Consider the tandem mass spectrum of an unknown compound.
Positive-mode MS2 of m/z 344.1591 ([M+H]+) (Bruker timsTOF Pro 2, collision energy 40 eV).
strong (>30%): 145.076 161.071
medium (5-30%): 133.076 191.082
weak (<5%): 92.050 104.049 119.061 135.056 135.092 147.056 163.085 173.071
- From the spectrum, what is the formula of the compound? C16H20F3N3O2
- Structural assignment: O=C(c1cccnc1N1CCOCC1)N1CCCC(C(F)(F)F)C1
